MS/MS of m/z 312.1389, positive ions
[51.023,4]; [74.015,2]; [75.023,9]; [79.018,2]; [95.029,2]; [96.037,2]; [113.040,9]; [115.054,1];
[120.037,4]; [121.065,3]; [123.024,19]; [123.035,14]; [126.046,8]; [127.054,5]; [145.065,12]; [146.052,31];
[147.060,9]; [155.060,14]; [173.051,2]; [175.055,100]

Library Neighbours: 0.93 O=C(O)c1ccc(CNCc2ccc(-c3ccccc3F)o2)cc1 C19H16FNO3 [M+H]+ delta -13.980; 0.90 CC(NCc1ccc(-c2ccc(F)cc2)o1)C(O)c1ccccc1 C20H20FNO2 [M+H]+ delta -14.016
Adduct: [M+H]+
Formula: C19H18FNO2
Fragments: 175.055 C11H8FO+, 146.052 C10H7F+, 145.065 C10H9O+
Diagnostic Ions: 121.065 = methoxybenzyl
Smiles: COc1ccc(CNCc2ccc(-c3ccc(F)cc3)o2)cc1
Name: 1-[5-(4-fluorophenyl)furan-2-yl]-N-(4-methoxybenzyl)methanamine
Instrument: Orbitrap ID-X, MSn scans merged into one pseudo-MS2
Collision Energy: stepped or merged NCE 15/20/40/60
